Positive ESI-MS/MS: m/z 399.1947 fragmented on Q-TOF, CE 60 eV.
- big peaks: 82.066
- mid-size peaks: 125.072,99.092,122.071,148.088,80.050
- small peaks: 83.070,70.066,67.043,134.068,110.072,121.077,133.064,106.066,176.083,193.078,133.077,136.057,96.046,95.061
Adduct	[M+H]+
Neutral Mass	398.1867
Candidate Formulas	C17H24F2N6O3 (-0.9 ppm), C20H23FN6O2 (+1.9 ppm), C17H24F6N4 (-7.8 ppm), C19H30ClF3O3 (+9.7 ppm); 93 CHNOPSFCl formulas within 10 ppm
Formula	C20H23FN6O2
Fragments	122.071 C6H8N3+, 99.092 C5H11N2+, 82.066 C5H8N+
Groups	tertiary amine, urea, benzene ring, pyrrolidine, pyrazole, aryl fluoride
Name	3-(1-{[3-(1,5-dimethyl-1H-pyrazol-4-yl)-1,2-oxazol-5-yl]methyl}pyrrolidin-3-yl)-1-(4-fluorophenyl)urea
Smiles	Cc1c(-c2cc(CN3CCC(NC(=O)Nc4ccc(F)cc4)C3)on2)cnn1C
